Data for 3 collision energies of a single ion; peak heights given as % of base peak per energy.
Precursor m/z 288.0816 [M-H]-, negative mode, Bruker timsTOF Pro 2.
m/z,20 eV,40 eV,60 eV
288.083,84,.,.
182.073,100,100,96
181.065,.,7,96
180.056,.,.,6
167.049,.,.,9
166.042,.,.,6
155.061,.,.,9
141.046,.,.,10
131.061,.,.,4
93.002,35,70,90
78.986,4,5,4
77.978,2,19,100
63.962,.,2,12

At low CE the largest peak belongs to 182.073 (C11H8N3-); by high CE, 77.978 (CH2O2S-) is largest.
1. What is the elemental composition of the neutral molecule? C14H15N3O2S
2. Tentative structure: Cc1cccc2c(NCCS(C)(=O)=O)c(C#N)cnc12
